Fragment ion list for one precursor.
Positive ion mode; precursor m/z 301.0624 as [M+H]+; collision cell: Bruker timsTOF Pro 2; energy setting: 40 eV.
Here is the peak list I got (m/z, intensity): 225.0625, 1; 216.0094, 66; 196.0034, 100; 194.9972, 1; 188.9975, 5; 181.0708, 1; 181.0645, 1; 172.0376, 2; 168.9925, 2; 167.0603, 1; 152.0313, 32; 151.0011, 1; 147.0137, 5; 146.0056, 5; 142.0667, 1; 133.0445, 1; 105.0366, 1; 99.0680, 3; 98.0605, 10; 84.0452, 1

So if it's [M+H]+, the molecule itself is 301.0624 - 1.0073 = 300.0551 Da.
The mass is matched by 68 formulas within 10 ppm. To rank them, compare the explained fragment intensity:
C8H9FN8O2S -0.7 ppm, 100%
C13H11F3N2OS +2.3 ppm, 100%
C11H8N8OS +3.2 ppm, 100%
Both C13H11F3N2OS and C11H8N8OS account for the product ions equally. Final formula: C13H11F3N2OS (+2.3 ppm, RDBE 8).
Reading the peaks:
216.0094 C9H5F3NS+, loss of C4H7NO
188.9975 C8H4F3S+, loss of C5H8N2O
147.0137 C8H5NS+, loss of C5H7F3NO
146.0056 C8H4NS+, loss of C5H8F3NO
98.0605 C5H8NO+, loss of C8H4F3NS
Portions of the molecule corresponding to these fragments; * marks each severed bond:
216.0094 *CSc1ccc(C#N)c(C(F)(F)F)c1
188.9975 *CSc1ccc(*)c(C(F)(F)F)c1
147.0137 *CSc1ccc(C#N)c(*)c1
146.0056 *CSc1ccc(C#N)c(*)c1
Record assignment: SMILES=C=CCNC(=O)CSc1ccc(C#N)c(C(F)(F)F)c1; formula=C13H11F3N2OS
